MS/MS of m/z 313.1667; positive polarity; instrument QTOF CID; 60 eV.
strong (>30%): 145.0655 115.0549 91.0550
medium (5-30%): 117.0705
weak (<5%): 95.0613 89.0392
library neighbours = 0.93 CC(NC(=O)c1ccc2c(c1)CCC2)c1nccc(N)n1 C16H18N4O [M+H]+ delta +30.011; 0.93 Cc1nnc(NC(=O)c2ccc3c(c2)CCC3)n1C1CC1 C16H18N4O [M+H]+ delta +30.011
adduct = [M+H]+
formula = C17H20N4O2
precursor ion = C17H21N4O2+
fragments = 145.0655 C10H9O+; 117.0705 C9H9+; 115.0549 C9H7+; 91.0550 C7H7+; 89.0392 C7H5+
diagnostic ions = 91.0550 = benzyl/tropylium
groups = amide, benzene ring, imidazole
smiles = CNC(=O)C(Cc1c[nH]cn1)NC(=O)c1cccc(C2CC2)c1
